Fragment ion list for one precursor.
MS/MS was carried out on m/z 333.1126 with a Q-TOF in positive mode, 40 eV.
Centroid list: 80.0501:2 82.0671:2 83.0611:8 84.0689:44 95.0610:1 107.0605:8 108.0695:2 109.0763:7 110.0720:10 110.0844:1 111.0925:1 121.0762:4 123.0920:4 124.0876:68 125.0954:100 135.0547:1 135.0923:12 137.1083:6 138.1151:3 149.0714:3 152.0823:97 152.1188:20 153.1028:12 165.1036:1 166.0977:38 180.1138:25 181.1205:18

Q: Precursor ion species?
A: [M+H]+
Q: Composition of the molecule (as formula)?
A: C16H17ClN4O2
Q: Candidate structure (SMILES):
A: Cc1nn(C)c(C)c1NC(=O)C(C)Oc1ccc(C#N)cc1Cl
